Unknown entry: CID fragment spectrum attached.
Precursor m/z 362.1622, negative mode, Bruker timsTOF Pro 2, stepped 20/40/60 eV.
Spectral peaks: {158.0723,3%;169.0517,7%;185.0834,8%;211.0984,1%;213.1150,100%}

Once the [M-H]- adduct is accounted for, M = 362.1622 + 1.0073 = 363.1695 Da.
52 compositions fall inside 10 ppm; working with C20H21N5O2 (-0.1 ppm; RDBE 13).
Can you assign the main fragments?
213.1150 C12H13N4-, loss of C8H7NO2
185.0834 C10H9N4-, loss of C10H11NO2
169.0517 C9H5N4-, loss of C11H15NO2
Correct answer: COc1ccc(NC(=O)N2CCCC2c2nc(-c3ccccc3)n[nH]2)cc1 with formula C20H21N5O2
